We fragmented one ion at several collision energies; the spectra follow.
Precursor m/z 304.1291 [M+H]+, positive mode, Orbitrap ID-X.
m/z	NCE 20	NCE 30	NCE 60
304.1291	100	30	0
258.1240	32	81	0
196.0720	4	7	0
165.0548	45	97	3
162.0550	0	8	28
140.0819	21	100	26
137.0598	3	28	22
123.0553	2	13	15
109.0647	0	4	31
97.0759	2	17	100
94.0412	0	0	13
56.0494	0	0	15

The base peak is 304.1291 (C15H18N3O4+) when the collision energy is low and 97.0759 (C5H9N2+) when it is high.
Top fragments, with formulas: 258.1240 C14H16N3O2+, 165.0548 C9H9O3+, 162.0550 C9H8NO2+, 140.0819 C6H10N3O+, 137.0598 C8H9O2+, 123.0553 C6H7N2O+, 109.0647 C7H9O+, 97.0759 C5H9N2+. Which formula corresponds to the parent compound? C15H17N3O4. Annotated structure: COc1ccc(C(NC(=O)c2cc(C)nn2C)C(=O)O)cc1.
